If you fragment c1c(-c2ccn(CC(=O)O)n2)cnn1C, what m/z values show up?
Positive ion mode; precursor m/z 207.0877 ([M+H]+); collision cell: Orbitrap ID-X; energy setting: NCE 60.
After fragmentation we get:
42.0337 236
80.0493 83
93.0446 999 C5H5N2+
105.0446 87
107.0603 113
108.0555 137
120.0556 235
132.0556 681 C7H6N3+
133.0635 90
134.0713 178
147.0666 73 C7H7N4+
161.0824 169 C8H9N4+
